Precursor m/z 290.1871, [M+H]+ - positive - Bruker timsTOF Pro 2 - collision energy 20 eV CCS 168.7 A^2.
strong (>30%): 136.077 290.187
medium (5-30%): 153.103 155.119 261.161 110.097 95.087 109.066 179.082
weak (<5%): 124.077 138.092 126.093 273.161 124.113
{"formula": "C16H23N3O2", "smiles": "COc1cc(CCNC(=O)C2NCC23CCCC3)ccn1"}
